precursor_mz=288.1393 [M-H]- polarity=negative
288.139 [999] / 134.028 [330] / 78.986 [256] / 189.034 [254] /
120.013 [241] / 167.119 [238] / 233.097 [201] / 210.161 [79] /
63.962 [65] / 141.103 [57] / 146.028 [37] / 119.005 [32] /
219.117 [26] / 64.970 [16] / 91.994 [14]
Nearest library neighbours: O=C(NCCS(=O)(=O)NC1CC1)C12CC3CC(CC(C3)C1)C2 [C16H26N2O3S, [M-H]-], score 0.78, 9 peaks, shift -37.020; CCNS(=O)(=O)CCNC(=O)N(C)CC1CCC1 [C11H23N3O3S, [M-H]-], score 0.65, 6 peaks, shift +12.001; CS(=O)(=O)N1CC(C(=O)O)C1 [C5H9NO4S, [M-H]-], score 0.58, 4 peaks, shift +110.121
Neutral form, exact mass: 289.1460
Possible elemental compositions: C12H20F5NO (+0.2 ppm), C12H23N3O3S (+2.0 ppm), C9H21F2N3O5 (+5.7 ppm); 18 CHNOPSFCl formulas within 10 ppm
Elemental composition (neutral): C12H23N3O3S
Give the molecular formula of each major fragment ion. 189.034 C6H9N2O3S-; 134.028 C4H8NO2S-; 78.986 CH3O2S-
SMILES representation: CC1CCN(C(=O)NCCS(=O)(=O)NC2CC2)CC1
Title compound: N-[2-(cyclopropylsulfamoyl)ethyl]-4-methylpiperidine-1-carboxamide
Instrument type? Bruker timsTOF Pro 2
CE: 20/40/60 eV combined
CCS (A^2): 169.2
